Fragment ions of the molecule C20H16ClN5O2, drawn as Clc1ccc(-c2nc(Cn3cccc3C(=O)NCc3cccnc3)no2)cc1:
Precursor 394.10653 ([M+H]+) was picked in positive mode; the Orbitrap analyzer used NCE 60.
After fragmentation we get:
{(65.03838 34)|(78.03361 24)|(80.04927 226)|(92.04926 390)|(94.02856 43)|(105.04452 189)|(106.02858 52)|(108.04424 35)|(109.07584 46)|(121.07587 101)|(134.02345 34)|(135.05513 57)|(138.01042 21)|(165.02138 1000)|(203.03708 27)|(222.06647 27)}
